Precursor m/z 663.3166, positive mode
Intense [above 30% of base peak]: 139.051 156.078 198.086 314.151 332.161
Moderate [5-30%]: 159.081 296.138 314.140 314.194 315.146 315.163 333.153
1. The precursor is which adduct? [2M+H]+
2. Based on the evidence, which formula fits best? C17H21N3O4
3. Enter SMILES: c1c(OC)cccc1C1CC(O)CN1C(=O)c1cc(OC)n(C)n1
4. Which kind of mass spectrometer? Bruker timsTOF Pro 2
5. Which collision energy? 40 eV
6. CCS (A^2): 244.1
